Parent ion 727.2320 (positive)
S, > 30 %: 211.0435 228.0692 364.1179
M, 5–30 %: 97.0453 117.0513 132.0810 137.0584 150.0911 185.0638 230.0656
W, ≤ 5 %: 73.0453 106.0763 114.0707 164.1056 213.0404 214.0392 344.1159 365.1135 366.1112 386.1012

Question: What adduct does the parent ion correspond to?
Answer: [2M+H]+
Question: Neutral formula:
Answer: C16H20F3NO3S
Question: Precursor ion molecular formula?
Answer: C32H41F6N2O6S2+
Question: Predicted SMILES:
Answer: C1CC1C(C)(NC(=O)c1cc(S(C)(=O)=O)cc(C)c1C)C(F)(F)F
Question: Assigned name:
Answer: N-(2-cyclopropyl-1,1,1-trifluoropropan-2-yl)-5-methanesulfonyl-2,3-dimethylbenzamide
Question: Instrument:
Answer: Bruker timsTOF Pro 2
Question: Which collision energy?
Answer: 60 eV
Question: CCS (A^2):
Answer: 247.1
